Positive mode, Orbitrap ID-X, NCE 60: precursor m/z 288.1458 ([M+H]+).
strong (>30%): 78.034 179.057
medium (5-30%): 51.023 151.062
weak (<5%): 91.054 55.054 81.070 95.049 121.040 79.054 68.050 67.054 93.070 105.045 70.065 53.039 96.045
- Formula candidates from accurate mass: C14H17N5O2 (+1.0 ppm), C8H23Cl2N7 (-2.4 ppm), C14H25NOS2 (+2.7 ppm), C11H18FN5O3 (-2.9 ppm); 9 CHNOPSFCl formulas within 5 ppm
- What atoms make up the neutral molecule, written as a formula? C14H17N5O2
- Which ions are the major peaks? 91.054 C7H7+, 78.034 C5H4N+, 51.023 C4H3+
- Functional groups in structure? amide; pyridine; pyrrolidine
- Translate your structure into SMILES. Cn1nnc2c(C(=O)N3CCC4(CCOC4)C3)ccnc21
